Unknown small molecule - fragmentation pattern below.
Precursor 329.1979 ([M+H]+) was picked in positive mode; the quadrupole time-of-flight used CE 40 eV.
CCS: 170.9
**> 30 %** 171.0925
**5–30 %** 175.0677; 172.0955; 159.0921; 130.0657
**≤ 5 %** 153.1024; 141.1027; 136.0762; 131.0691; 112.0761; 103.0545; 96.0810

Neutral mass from [M+H]+: 329.1979 - 1.0073 = 328.1906 Da.
There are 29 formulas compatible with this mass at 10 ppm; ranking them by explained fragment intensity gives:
C18H24N4O2 +2.1 ppm, 97%
C9H26FN8O2P +1.8 ppm, 95%
C10H28N6O4S +4.1 ppm, 65%
C11H21FN10O +6.8 ppm, 35%
Record: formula C18H24N4O2; mass accuracy +2.1 ppm; RDBE 9; chosen by fragment support.
Breaking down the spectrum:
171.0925 C11H11N2+, loss of C7H14N2O2
159.0921 C10H11N2+, loss of C8H14N2O2
112.0761 C6H10NO+, loss of C12H15N3O
These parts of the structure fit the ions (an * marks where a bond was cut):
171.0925 *Cc1cnc(C)n1-c1ccccc1
159.0921 *c1cnc(C)n1-c1ccccc1
The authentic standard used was 2-{3-hydroxy-1-[(2-methyl-1-phenyl-1H-imidazol-5-yl)methyl]piperidin-3-yl}acetamide, C18H24N4O2, SMILES Cc1ncc(CN2CCCC(O)(CC(N)=O)C2)n1-c1ccccc1.
Caveat: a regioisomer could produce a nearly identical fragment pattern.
